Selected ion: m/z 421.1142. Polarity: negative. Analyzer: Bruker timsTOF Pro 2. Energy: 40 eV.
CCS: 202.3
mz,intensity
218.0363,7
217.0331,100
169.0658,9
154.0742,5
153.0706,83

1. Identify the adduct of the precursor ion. [M-H]-
2. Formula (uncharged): C22H19FN4O2S
3. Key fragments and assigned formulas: 217.0331 C12H9O2S-
4. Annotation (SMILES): c1(-c2cccc(S(=O)(=O)Nc3nnn(Cc4cccc(F)c4)c3C)c2)ccccc1
5. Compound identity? N-{1-[(3-fluorophenyl)methyl]-5-methyl-1H-1,2,3-triazol-4-yl}-[1,1'-biphenyl]-3-sulfonamide
